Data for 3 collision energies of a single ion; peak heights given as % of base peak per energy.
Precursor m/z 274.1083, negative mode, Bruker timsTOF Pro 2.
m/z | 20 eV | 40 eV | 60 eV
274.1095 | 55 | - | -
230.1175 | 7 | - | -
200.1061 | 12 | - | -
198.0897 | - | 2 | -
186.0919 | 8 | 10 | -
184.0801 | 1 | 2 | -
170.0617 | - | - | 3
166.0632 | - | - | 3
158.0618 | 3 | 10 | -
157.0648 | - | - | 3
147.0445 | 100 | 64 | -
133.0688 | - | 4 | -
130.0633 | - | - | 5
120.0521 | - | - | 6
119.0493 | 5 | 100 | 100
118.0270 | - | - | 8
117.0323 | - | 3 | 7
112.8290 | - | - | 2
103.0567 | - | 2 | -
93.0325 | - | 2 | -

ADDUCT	[M-H]-
FORMULA	C15H17NO4
SMILES	O=C(O)CC1CN(Cc2coc3ccccc23)CCO1
